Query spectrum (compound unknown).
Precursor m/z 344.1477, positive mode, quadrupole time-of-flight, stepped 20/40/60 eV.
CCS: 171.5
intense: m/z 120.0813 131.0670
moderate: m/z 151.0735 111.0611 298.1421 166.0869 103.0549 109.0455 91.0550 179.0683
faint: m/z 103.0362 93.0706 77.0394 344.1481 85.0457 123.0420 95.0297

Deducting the [M+H]+ adduct from the precursor gives 344.1477 - 1.0073 = 343.1404 Da.
Mass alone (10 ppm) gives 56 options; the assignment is C17H20F3NO3, error +2.6 ppm, RDBE 7.
Subformula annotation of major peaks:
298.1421 C16H19F3NO+, loss of formic acid (or H2O + CO) (CH2O2)
179.0683 C8H10F3O+, loss of C9H11NO2
151.0735 C7H10F3+, loss of C10H11NO3
131.0670 C7H9F2+, loss of C10H12FNO3
120.0813 C8H10N+, loss of C9H11F3O3; phenylalanine immonium
Likely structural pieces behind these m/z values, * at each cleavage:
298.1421 *C(Cc1ccccc1)NC(=O)C1CCCCC1C(F)(F)F
179.0683 *C(=O)C1CCCCC1C(F)(F)F
151.0735 *C1CCCCC1C(F)(F)F
120.0813 *NC(*)Cc1ccccc1
The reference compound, O=C(O)C(Cc1ccccc1)NC(=O)C1CCCCC1C(F)(F)F, has the formula C17H20F3NO3.
